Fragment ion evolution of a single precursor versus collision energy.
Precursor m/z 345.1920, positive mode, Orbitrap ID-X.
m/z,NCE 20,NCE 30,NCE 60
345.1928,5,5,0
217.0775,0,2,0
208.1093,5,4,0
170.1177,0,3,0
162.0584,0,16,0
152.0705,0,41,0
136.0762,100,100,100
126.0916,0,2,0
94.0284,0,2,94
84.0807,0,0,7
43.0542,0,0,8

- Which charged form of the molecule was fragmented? [M+H]+
- Can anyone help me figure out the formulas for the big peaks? 152.0705 C8H10NO2+, 136.0762 C8H10NO+, 94.0284 C5H4NO+
- What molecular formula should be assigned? C18H24N4O3
- SMILES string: CCCn1cccc1C(=O)N1CCC2CCC21c1nnc(COC)o1
